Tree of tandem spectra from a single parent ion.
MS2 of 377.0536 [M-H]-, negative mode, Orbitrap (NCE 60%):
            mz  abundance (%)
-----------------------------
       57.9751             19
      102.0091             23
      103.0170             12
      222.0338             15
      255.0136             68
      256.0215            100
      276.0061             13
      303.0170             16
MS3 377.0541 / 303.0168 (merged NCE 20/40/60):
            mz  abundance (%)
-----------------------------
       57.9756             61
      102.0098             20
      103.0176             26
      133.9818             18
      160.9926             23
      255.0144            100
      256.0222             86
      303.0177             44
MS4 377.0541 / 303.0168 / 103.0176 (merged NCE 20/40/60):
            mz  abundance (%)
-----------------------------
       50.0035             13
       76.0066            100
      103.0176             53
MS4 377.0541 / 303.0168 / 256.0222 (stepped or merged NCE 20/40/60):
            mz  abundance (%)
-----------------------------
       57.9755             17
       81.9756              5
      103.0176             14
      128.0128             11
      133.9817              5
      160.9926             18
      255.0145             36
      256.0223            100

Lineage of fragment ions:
C16H14FN4O2S2-, minus C3H6O2 gives C13H8FN4S2-, minus CH3S gives C12H5FN4S-
FORMULA	C16H15FN4O2S2
SMILES	CCOC(=O)c1sc2nc(SC)nc(Nc3ccc(F)cc3)c2c1N
